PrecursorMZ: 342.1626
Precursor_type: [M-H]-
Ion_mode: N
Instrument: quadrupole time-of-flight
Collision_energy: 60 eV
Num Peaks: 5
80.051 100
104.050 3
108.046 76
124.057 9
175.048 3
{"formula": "C19H22FN3O2", "groups": "amide, aniline nitrogen, benzene ring, pyridine, piperidine, aryl fluoride", "smiles": "Cc1cc(F)ccc1N1CCCC(NC(=O)c2ccn(C)c(=O)c2)C1", "name": "N-[1-(4-fluoro-2-methylphenyl)piperidin-3-yl]-1-methyl-2-oxo-1,2-dihydropyridine-4-carboxamide"}
